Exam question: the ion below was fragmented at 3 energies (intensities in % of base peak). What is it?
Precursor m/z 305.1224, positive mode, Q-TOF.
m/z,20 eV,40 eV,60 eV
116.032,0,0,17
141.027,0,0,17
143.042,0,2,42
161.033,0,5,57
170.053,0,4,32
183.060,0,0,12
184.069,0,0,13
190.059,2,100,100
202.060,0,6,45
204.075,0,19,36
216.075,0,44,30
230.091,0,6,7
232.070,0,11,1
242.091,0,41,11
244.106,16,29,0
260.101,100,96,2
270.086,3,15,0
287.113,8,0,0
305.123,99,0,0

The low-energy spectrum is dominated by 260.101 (C11H13F3N3O+), the high-energy spectrum by 190.059 (C7H7F3N3+).
Adduct: [M+H]+
What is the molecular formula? C12H15F3N4O2
Give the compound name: 3-hydroxy-1-[4-methyl-6-(trifluoromethyl)pyrimidin-2-yl]piperidine-3-carboxamide
Structure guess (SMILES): Cc1cc(C(F)(F)F)nc(N2CCCC(O)(C(N)=O)C2)n1
